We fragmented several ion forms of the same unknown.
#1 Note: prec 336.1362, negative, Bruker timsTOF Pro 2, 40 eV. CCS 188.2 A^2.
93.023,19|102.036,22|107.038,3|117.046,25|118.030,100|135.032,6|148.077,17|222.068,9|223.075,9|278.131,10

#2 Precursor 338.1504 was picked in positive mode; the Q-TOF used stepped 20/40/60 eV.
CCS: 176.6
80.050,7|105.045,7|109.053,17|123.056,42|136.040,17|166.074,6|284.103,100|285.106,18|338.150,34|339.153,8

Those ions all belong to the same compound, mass 337.1435 from 336.1362 as [M-H]-, 337.1431 from 338.1504 as [M+H]+.
What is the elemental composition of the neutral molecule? C19H19N3O3. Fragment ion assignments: from the [M-H]- precursor, 148.077 C9H10NO-, 118.030 C7H4NO-, 117.046 C7H5N2-, 102.036 C7H4N-, 93.023 C5H3NO-. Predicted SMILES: c1cc(C#N)ccc1OCC(=O)NCc1ccnc(OCC2CC2)c1.
